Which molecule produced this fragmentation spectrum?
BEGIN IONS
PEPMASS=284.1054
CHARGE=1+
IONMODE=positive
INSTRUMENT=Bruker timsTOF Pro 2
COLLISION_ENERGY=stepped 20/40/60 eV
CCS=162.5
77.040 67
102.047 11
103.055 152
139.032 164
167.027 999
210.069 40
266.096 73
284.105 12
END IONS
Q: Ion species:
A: [M+H]+
Q: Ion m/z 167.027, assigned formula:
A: C9H8ClO+
Q: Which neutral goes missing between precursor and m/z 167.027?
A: C5H11NO2
Q: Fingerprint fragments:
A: 77.040 = phenyl
Q: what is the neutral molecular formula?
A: C14H18ClNO3
Q: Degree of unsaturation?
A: 6
Q: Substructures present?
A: carboxylic acid, amide, benzene ring, aryl chloride
Q: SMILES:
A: Cc1cc(Cl)c(C(=O)NC(C)C(C)C(=O)O)cc1C
